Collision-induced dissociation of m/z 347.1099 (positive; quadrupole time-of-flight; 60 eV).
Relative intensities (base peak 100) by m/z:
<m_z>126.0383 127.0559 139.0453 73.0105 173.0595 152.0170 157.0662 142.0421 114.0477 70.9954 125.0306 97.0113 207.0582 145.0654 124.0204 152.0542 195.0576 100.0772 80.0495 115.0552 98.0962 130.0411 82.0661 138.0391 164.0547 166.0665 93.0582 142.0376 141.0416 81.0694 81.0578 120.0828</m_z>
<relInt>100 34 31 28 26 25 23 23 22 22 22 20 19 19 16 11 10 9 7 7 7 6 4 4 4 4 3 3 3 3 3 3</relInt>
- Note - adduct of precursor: [M+H]+
- Neutral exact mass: 346.1021
- Parent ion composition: C14H23N2O4S2+
- Which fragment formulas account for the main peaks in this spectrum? 152.0170 C7H6NOS+, 139.0453 C7H9NS+, 126.0383 C6H8NS+, 73.0105 C3H5S+, 70.9954 C3H3S+
- Annotation, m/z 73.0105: C3H5S+
- Precursor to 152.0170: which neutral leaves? C7H17NO3S
- Which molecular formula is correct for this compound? C14H22N2O4S2
- Sum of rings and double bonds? 5
- What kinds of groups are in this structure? amide, methoxy, thiazole
- Structure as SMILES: COC(C)c1nc(C)c(C(=O)N2CCS(=O)(=O)C(C)(C)C2)s1
